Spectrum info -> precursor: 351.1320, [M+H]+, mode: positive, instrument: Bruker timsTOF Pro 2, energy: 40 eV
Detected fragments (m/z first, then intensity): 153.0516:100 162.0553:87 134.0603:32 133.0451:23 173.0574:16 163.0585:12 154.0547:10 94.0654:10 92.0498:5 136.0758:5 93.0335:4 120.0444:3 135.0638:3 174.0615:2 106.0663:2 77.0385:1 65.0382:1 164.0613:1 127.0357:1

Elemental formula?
C18H17F3N2O2
Structure, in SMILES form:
CC(=O)Nc1cccc(C(=O)NCCc2ccc(C(F)(F)F)cc2)c1
